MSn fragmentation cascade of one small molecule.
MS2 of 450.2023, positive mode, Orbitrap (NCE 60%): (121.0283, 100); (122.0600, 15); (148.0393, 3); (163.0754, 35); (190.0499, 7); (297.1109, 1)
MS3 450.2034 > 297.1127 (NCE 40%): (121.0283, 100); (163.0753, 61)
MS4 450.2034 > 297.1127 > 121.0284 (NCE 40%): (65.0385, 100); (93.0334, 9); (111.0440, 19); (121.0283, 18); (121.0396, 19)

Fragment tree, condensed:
C25H28N3O5+ -(C7H11N3O)-> C18H17O4+ -(C11H12O2)-> C7H5O2+
{"adduct": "[M+H]+", "formula": "C25H27N3O5", "smiles": "CCCOc1ccc(C(O)=C2C(=O)C(=O)N(CCCn3ccnc3)C2c2ccc(C)o2)cc1"}
